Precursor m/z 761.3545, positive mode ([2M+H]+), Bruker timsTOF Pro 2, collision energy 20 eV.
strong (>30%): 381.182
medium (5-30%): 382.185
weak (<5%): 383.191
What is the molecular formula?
C22H24N2O4
Precursor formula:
C44H49N4O8+
